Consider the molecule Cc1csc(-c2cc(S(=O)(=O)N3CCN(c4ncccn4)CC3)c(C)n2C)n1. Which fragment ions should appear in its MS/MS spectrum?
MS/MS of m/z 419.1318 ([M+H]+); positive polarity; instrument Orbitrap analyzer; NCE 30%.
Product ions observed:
major (above 30% of base peak): m/z 163.0978 / 191.0637 / 192.0715 / 207.0587 / 255.0253
minor (below 5%): m/z 96.0555 / 122.0712 / 136.0869 / 193.0788 / 235.1015 / 355.1695
